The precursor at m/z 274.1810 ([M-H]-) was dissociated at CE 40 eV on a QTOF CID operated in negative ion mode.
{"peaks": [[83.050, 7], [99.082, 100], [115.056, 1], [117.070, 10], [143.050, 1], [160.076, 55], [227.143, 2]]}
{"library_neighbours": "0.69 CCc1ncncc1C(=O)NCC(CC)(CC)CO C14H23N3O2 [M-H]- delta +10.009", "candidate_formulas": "C17H25NO2 (-0.9 ppm), C10H25N7S (-3.4 ppm), C10H22FN7O (+4.7 ppm), C14H26FNO3 (-5.1 ppm); 7 CHNOPSFCl formulas within 10 ppm", "formula": "C17H25NO2", "groups": "amide, alcohol, benzene ring", "smiles": "CCC(CC)(CO)CNC(=O)C1CC1c1ccccc1"}
